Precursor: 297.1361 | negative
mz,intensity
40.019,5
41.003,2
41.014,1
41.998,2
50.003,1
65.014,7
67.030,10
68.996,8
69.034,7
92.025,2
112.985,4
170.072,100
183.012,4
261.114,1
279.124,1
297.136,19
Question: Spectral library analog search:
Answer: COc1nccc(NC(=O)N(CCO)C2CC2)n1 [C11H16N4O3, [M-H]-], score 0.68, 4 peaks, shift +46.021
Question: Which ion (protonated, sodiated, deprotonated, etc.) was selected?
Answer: [M-H]-
Question: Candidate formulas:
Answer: C13H27FO2S2 (-0.9 ppm), C16H18N4O2 (+1.3 ppm), C12H23FO7 (+2.0 ppm), C11H19ClN8 (+4.2 ppm), C15H23ClN2O2 (-4.8 ppm); 14 CHNOPSFCl formulas within 5 ppm
Question: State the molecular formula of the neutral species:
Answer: C16H18N4O2
Question: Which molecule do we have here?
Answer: 4-hydroxy-1-(2-phenylpyrimidin-4-yl)piperidine-4-carboxamide
Question: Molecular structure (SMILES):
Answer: NC(=O)C1(O)CCN(c2ccnc(-c3ccccc3)n2)CC1
Question: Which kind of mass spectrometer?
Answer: Orbitrap ID-X, MSn scans merged into one pseudo-MS2
Question: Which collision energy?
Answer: NCE 20/30/40/60 merged
